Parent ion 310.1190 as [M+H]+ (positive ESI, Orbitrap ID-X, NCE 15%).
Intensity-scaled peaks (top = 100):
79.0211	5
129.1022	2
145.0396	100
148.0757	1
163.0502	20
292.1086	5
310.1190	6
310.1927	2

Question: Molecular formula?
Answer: C17H15N3O3
Question: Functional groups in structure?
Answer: carboxylic acid; amide; benzene ring; pyridine; pyrazole
Question: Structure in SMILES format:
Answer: O=C(O)C(CNC(=O)c1cnn2ccccc12)c1ccccc1
